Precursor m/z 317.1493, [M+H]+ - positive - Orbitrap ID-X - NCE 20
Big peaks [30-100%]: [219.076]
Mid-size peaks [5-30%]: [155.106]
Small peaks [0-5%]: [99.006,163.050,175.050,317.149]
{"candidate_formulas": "C17H20N2O4 (-0.9 ppm), C14H24ClF3O2 (+1.0 ppm), C9H24N4O6S (+1.2 ppm), C18H21FN2S (+3.4 ppm), C10H17F5N6 (-4.6 ppm); 22 CHNOPSFCl formulas within 5 ppm", "formula": "C17H20N2O4", "fragments": "219.076 C11H11N2O3+, 175.050 C9H7N2O2+, 163.050 C8H7N2O2+, 155.106 C9H15O2+", "groups": "benzene ring", "smiles": "O=c1[nH]n(CC2COC3(CCCCC3)O2)c(=O)c2ccccc12"}
